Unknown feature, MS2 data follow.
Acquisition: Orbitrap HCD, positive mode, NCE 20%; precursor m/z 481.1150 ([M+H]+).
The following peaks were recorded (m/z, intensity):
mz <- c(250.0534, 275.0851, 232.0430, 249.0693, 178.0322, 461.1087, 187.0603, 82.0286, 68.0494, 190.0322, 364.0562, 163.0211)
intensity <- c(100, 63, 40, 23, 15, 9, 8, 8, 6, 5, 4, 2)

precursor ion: C21H20F3N4O4S+
fragments: 461.1087 C21H19F2N4O4S+; 275.0851 C14H15N2O2S+; 249.0693 C12H13N2O2S+; 232.0430 C12H10NO2S+; 82.0286 C4H4NO+
neutral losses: FH (hydrogen fluoride) to 461.1087
formula: C21H19F3N4O4S
rdbe: 13
groups: amide; aniline nitrogen; nitro; thioether; benzene ring; trifluoromethyl
smiles: Cc1cc(CSc2ccccc2C(=O)NCCNc2ccc(C(F)(F)F)cc2[N+](=O)[O-])on1
